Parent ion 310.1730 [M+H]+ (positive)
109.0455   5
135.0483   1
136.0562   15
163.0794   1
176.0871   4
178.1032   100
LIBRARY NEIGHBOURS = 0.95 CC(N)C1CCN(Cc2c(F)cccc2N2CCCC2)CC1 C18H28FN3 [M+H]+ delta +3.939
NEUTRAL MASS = 309.1653
CANDIDATE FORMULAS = C16H21F2N3O (+1.5 ppm), C13H22F3N3O2 (-2.2 ppm), C10H23N5O6 (+2.9 ppm), C16H24FN3S (-5.7 ppm), C9H18F3N9 (+6.5 ppm); 18 CHNOPSFCl formulas within 10 ppm
FORMULA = C16H21F2N3O
GROUPS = amide, tertiary amine, aniline nitrogen, benzene ring, pyrrolidine, aryl fluoride
SMILES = NC(=O)C1CC(F)CN1Cc1c(F)cccc1N1CCCC1
INSTRUMENT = Bruker timsTOF Pro 2
COLLISION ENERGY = 40 eV
CCS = 163.3
